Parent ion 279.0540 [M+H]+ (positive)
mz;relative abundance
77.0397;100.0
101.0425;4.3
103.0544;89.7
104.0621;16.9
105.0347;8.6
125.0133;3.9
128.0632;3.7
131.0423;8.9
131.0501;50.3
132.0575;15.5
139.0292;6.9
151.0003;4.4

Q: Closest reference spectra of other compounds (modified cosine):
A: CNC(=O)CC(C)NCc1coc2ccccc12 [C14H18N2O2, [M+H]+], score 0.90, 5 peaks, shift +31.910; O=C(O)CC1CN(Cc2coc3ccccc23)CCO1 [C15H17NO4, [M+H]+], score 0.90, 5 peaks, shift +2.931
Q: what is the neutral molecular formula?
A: C13H11ClN2O3
Q: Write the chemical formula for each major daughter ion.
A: 131.0501 C9H7O+; 105.0347 C7H5O+; 104.0621 C8H8+; 103.0544 C8H7+; 77.0397 C6H5+
Q: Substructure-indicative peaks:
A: 77.0397 = phenyl
Q: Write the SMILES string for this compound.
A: C1(C(=O)Nc2cnoc2)COc2ccc(Cl)cc2C1
Q: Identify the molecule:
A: 6-chloro-N-(1,2-oxazol-4-yl)-3,4-dihydro-2H-1-benzopyran-3-carboxamide
Q: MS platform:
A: Bruker timsTOF Pro 2
Q: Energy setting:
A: 60 eV
